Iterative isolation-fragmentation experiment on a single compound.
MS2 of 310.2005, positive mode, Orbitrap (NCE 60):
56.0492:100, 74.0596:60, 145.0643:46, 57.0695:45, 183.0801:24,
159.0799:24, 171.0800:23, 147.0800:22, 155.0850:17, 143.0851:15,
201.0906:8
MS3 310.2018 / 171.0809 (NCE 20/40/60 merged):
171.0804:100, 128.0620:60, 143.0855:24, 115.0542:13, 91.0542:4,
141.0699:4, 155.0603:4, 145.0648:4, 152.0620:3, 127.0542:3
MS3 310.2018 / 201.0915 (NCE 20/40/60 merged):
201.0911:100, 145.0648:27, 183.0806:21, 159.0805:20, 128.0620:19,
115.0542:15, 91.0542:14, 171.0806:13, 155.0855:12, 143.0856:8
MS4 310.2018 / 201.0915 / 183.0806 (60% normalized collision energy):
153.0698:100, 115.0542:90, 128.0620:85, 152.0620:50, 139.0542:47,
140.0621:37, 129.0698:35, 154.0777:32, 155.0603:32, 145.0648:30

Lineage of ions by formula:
C17H28NO4+, minus C5H17NO3 gives C12H11O+
C17H28NO4+, minus C4H15NO2 gives C13H13O2+, minus H2O gives C13H11O+
Q: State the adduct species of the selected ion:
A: [M+H]+
Q: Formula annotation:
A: C17H27NO4
Q: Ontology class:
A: Tetralins
Q: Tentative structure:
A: CC(C)(C)NCC(O)COc1cccc2c1CC(O)C(O)C2
Q: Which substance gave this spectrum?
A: nadolol
